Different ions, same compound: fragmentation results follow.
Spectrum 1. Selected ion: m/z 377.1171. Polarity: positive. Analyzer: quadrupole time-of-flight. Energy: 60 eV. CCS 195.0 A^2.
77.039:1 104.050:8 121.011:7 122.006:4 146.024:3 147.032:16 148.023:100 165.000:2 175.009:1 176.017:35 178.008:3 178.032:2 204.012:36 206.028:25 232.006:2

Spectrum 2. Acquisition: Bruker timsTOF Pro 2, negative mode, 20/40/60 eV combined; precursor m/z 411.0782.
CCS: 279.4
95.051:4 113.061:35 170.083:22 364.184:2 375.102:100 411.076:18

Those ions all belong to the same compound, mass 376.1098 from 377.1171 as [M+H]+, 376.1088 from 411.0782 as [M+Cl]-.
Formula: C18H20N2O5S
Fragments: from the [M+H]+ precursor, 206.028 C10H8NO2S+, 204.012 C10H6NO2S+, 176.017 C9H6NOS+, 104.050 C7H6N+
Name: 2-(1,3-dioxaindan-5-yl)-N-{[4-(hydroxymethyl)oxan-4-yl]methyl}-1,3-thiazole-5-carboxamide
Smiles: O=C(NCC1(CO)CCOCC1)c1cnc(-c2ccc3c(c2)OCO3)s1
